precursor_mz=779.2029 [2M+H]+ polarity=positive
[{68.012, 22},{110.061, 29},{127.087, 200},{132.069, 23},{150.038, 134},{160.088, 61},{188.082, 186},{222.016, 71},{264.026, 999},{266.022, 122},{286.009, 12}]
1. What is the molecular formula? C17H19N5O2S2
2. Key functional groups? amide; aniline nitrogen; thioether; benzene ring
3. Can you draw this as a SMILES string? Cc1ccccc1Nc1nnc(SCC(=O)Nc2cc(C(C)C)no2)s1
4. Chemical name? 2-({5-[(2-methylphenyl)amino]-1,3,4-thiadiazol-2-yl}sulfanyl)-N-[3-(propan-2-yl)-1,2-oxazol-5-yl]acetamide
5. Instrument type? Bruker timsTOF Pro 2
6. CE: 60 eV
7. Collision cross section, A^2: 263.5
